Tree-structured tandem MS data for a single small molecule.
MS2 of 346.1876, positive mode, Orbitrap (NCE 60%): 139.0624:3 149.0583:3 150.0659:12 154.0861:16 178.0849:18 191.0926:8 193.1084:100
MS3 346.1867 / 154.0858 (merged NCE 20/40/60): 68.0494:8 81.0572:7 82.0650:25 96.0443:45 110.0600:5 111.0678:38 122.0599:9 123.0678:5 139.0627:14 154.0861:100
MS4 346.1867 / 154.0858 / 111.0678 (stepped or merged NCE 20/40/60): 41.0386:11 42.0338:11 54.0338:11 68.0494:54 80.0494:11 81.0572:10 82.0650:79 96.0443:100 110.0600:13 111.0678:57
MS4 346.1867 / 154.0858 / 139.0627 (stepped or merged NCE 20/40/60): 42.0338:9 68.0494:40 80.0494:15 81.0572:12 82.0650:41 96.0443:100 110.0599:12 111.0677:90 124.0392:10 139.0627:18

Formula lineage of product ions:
C17H24N5O3+, minus C9H12N4O gives C8H12NO2+, minus C2H3O gives C6H9NO+
C17H24N5O3+, minus C9H12N4O gives C8H12NO2+, minus CH3 gives C7H9NO2+
Adduct: [M+H]+
Formula: C17H23N5O3
Smiles: COc1cc(NC(=O)Nc2c(C)nc(N(C)C)nc2C)cc(OC)c1
